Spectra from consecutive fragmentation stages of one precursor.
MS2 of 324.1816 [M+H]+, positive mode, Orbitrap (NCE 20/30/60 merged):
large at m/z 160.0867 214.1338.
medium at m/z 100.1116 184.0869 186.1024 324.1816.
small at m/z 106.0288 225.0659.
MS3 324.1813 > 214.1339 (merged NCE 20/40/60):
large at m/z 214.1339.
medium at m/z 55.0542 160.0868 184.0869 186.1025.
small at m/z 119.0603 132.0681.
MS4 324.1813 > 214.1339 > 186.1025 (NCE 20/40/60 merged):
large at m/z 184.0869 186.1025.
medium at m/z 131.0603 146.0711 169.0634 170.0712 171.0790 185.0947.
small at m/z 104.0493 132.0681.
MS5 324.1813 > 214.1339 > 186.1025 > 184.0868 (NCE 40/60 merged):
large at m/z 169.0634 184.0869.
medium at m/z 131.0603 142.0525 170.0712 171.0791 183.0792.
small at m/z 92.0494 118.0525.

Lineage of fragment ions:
C18H22N5O+ -(C5H6N2O)-> C13H16N3+ -(C2H4)-> C11H12N3+ -(H2)-> C11H10N3+
Question: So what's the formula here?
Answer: C18H21N5O
Question: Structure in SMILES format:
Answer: Cc1ccc(OCC2CCN(c3nc4ccccc4n3C)C2)nn1
